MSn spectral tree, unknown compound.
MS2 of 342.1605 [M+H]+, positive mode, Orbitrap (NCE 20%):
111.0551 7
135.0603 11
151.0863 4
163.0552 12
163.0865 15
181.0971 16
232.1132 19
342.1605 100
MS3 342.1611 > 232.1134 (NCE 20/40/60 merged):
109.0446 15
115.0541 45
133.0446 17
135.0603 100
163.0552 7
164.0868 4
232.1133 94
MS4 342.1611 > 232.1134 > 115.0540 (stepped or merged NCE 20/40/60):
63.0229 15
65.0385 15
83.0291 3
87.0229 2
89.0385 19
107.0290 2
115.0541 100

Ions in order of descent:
C19H21FN3O2+ -(C5H6N2O)-> C14H15FNO+ -(C5H8FNO)-> C9H7+
What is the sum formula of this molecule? C19H20FN3O2
SMILES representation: Cc1ccc(=O)n(CC2CN(C(=O)C3(c4ccc(F)cc4)CC3)C2)n1
Putative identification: 2-({1-[1-(4-fluorophenyl)cyclopropanecarbonyl]azetidin-3-yl}methyl)-6-methyl-2,3-dihydropyridazin-3-one
